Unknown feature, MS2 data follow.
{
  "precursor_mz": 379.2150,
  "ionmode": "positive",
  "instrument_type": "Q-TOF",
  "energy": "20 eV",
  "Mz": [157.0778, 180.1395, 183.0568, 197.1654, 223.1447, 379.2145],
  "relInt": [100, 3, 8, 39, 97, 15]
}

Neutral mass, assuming [M+H]+: 379.2150 - 1.0073 = 378.2077 Da.
52 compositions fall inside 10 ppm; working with C19H27FN4O3 (+2.7 ppm; RDBE 8).
Fragment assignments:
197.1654 C11H21N2O+, loss of C8H7FN2O2
183.0568 C8H8FN2O2+, loss of C11H20N2O
157.0778 C7H10FN2O+, loss of C12H18N2O2
Give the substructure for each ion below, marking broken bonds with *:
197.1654 *NC1CCC(C(=O)N2CCCCC2)C1
183.0568 *C(=O)NCc1nccc(OC)c1F
157.0778 *NCc1nccc(OC)c1F
Note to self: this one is COc1ccnc(CNC(=O)NC2CCC(C(=O)N3CCCCC3)C2)c1F, C19H27FN4O3.
